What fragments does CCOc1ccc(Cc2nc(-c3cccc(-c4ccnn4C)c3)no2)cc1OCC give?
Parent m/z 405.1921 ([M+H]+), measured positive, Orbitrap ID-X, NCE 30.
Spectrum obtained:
m/z (Th);Abund;annotation
151.0752;100;C9H11O2+
199.0975;97;C11H11N4+
179.1065;71;C11H15O2+
123.0438;32;
405.1914;31;C23H25N4O3+
377.1601;18;C21H21N4O3+
227.1288;13;
376.1530;5;C21H20N4O3+
184.0867;3;
361.1292;3;C20H17N4O3+
348.1212;2;C19H16N4O3+
